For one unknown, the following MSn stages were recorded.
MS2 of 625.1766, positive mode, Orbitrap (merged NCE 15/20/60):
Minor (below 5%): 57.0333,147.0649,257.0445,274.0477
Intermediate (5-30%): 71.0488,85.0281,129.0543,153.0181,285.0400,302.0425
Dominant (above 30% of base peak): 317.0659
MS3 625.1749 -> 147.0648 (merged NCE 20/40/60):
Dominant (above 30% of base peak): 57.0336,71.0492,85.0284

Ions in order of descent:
C28H33O16+ -(C22H22O12)-> C6H11O4+
adduct	[M+H]+
formula	C28H32O16
smiles	COc1cc(-c2oc3cc(O)cc(O)c3c(=O)c2OC2OC(COC3OC(C)C(O)C(O)C3O)C(O)C(O)C2O)ccc1O
name	Narcissoside
reported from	Calendula officinalis, Ginkgo biloba, Artemisia capillaris, Nitraria retusa and others
